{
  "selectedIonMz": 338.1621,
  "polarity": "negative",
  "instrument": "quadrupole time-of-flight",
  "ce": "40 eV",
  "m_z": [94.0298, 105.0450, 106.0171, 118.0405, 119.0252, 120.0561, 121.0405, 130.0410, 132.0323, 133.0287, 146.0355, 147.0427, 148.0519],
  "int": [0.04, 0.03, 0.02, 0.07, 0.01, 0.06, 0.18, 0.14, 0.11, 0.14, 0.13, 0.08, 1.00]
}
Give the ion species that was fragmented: [M-H]-
What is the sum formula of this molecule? C18H21N5O2
Which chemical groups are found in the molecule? amide, pyridine, imidazole
Structure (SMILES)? Cn1cnc2[nH]c(=O)cc(C(=O)NCc3cnccc3C(C)(C)C)c21
